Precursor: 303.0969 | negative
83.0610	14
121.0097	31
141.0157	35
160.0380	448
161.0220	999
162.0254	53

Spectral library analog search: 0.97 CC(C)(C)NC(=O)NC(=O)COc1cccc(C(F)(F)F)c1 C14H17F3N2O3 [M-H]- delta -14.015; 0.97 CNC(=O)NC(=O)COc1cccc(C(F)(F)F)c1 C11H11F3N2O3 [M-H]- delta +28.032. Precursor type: [M-H]-. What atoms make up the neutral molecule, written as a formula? C13H15F3N2O3. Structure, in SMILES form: c1ccc(OCC(=O)NC(=O)NCCC)cc1C(F)(F)F. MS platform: Bruker timsTOF Pro 2. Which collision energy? 40 eV. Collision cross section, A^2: 170.5.
